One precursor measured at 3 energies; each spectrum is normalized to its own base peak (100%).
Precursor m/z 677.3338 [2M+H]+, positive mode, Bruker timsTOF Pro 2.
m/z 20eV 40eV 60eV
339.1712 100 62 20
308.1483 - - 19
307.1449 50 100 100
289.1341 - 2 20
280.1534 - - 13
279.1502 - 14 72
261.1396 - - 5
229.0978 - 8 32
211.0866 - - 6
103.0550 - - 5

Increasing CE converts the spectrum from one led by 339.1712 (C20H23N2O3+) to one led by 307.1449 (C19H19N2O2+).
Question: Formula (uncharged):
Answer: C20H22N2O3
Question: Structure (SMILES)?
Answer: COC(C)(C(=O)Nc1ccc2c(c1)CCCC(=O)N2)c1ccccc1
